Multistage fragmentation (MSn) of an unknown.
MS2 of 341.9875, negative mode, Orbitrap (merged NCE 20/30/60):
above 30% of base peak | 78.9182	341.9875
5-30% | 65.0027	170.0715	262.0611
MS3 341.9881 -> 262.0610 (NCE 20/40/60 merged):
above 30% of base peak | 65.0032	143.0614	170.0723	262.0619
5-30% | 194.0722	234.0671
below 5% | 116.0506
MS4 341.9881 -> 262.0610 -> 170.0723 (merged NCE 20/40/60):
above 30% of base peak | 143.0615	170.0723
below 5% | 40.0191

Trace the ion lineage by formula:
C15H9BrN3O2- -(BrH)-> C15H8N3O2- -(C5O2)-> C10H8N3-
Ion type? [M-H]-
Write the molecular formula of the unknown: C15H10BrN3O2
Proposed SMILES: O=C(Nc1cnc(-c2ccccc2)nc1)c1ccc(Br)o1
